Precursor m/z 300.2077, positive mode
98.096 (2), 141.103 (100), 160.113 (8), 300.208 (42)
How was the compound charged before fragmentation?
[M+H]+
Calc. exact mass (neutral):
299.1998
Formula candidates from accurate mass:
C18H25N3O (+2.2 ppm), C17H30ClNO (-3.9 ppm), C12H27F2N3O3 (-5.4 ppm); 11 CHNOPSFCl formulas within 10 ppm
MolecularFormula:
C18H25N3O
What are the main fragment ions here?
160.113 C11H14N+, 141.103 C7H13N2O+
What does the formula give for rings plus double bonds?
8
Propose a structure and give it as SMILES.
C1(CNC(=O)N2CCC=C(c3ccccc3)C2)CCCN1C
MS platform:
Bruker timsTOF Pro 2
Which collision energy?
20 eV
CCS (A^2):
179.2
